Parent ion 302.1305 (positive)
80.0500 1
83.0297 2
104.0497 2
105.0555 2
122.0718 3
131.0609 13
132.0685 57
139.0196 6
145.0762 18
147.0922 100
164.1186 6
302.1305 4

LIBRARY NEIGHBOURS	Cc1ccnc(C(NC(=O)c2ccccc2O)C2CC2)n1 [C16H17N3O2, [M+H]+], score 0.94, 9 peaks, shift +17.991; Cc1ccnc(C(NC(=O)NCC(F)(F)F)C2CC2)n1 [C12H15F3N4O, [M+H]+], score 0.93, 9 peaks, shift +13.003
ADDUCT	[M+H]+
FORMULA	C16H16FN3O2
PRECURSOR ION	C16H17FN3O2+
FRAGMENTS	147.0922 C9H11N2+, 145.0762 C9H9N2+, 132.0685 C8H8N2+
SMILES	C(NC(=O)c1c(O)cccc1F)(c1nccc(C)n1)C1CC1
INSTRUMENT	Bruker timsTOF Pro 2
COLLISION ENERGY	20/40/60 eV combined
CCS	170.0
